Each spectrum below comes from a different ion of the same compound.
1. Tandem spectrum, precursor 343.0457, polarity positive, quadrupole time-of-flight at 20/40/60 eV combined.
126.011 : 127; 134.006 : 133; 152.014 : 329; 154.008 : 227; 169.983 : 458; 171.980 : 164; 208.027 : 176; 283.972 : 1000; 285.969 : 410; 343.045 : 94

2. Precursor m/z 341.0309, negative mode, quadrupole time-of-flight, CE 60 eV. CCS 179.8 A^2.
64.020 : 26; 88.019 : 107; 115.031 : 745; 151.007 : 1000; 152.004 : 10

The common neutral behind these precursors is 342.0384 from 343.0457 as [M+H]+, 342.0382 from 341.0309 as [M-H]-.
Q: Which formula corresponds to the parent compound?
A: C13H15ClN4OS2
Q: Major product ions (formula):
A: from the [M-H]- precursor, 88.019 C6H2N-
Q: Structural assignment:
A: CC(C)NC(=O)CSc1nnc(Nc2ccccc2Cl)s1
